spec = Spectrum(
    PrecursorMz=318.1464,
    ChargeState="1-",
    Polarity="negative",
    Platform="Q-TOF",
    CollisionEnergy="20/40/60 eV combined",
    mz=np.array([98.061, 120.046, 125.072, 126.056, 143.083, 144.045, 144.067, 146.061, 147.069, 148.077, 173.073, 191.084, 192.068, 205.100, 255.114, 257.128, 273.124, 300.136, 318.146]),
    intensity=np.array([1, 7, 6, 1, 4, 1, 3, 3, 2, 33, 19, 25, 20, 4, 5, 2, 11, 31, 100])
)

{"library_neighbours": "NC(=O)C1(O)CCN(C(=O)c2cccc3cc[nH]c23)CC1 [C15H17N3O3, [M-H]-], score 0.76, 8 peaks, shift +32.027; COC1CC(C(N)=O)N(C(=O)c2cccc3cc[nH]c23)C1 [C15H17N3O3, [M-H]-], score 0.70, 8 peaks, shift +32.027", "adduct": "[M-H]-", "neutral_mass": "319.1532", "candidate_formulas": "C9H21N9O2S (-0.7 ppm), C16H21N3O4 (+1.5 ppm), C11H22ClN7O2 (+4.2 ppm), C15H26ClNO4 (-4.3 ppm); 31 CHNOPSFCl formulas within 10 ppm", "formula": "C16H21N3O4", "groups": "amide; alcohol; pyridine; piperidine", "smiles": "NC(=O)C1(O)CCCN(C(=O)c2cc3c([nH]c2=O)CCCC3)C1"}
